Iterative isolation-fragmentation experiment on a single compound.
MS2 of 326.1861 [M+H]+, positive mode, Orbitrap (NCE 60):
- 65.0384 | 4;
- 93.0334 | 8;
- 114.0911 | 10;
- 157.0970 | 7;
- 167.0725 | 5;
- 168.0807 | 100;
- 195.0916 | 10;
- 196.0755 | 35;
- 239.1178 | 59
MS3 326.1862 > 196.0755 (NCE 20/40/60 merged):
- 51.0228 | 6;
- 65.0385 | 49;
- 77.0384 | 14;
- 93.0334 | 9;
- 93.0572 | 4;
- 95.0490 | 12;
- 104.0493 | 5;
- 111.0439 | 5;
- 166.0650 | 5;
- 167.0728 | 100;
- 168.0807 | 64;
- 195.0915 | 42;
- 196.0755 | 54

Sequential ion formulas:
C19H24N3O2+ -(C6H14N2O)-> C13H10NO+
formula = C19H23N3O2
smiles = O=C(NCCN1CCOCC1)N(c1ccccc1)c1ccccc1
